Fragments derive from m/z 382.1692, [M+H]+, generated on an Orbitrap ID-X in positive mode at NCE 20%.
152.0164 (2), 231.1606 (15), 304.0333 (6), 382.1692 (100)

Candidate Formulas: C20H23N5OS (-1.1 ppm), C17H21F2N5O3 (+1.8 ppm), C13H25F5N3O2P (+3.9 ppm); 39 CHNOPSFCl formulas within 5 ppm
Formula: C20H23N5OS
Fragments: 231.1606 C13H19N4+
Rdbe: 12
Smiles: O=C(CSc1ccncc1)N1CC2CN(c3ccc(C4CC4)nn3)CC2C1
